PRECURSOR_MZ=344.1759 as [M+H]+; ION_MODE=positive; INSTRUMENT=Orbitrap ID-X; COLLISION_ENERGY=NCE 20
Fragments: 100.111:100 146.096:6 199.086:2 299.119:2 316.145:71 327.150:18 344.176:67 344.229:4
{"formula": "C22H21N3O", "name": "AZD-26", "smiles": "NC(=O)c1cnc(-c2ccc(C3(N)CCC3)cc2)c(-c2ccccc2)c1"}
